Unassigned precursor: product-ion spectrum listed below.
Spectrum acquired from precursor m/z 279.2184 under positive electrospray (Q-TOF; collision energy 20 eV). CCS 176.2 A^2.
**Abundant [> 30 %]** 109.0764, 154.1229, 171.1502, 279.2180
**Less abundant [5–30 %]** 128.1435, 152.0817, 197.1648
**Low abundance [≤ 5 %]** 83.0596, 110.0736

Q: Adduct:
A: [M+H]+
Q: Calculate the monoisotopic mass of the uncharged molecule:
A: 278.2107
Q: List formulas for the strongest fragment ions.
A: 197.1648 C11H21N2O+, 171.1502 C9H19N2O+, 154.1229 C9H16NO+, 152.0817 C7H10N3O+, 109.0764 C6H9N2+
Q: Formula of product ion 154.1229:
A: C9H16NO+
Q: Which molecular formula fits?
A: C15H26N4O
Q: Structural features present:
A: urea; pyrazole
Q: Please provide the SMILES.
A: CC(NC(=O)N1CCCC(C)(C)CC1)c1cnn(C)c1
Q: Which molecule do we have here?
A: 4,4-dimethyl-N-[1-(1-methyl-1H-pyrazol-4-yl)ethyl]azepane-1-carboxamide
